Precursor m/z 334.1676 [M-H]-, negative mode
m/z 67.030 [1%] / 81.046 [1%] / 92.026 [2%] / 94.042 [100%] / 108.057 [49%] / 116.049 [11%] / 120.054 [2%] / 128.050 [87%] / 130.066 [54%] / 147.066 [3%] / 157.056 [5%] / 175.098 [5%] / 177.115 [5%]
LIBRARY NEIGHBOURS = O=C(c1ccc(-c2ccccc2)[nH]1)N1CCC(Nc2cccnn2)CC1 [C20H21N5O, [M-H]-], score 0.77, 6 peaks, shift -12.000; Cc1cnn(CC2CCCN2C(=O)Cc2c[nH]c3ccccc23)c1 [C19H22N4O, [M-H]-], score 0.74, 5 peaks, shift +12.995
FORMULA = C19H21N5O
GROUPS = amide, benzene ring, indole, piperidine, pyrimidine
SMILES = O=C(Cc1c[nH]c2ccccc12)NC1CCCN(c2ncccn2)C1
INSTRUMENT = Bruker timsTOF Pro 2
COLLISION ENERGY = 60 eV
CCS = 174.9
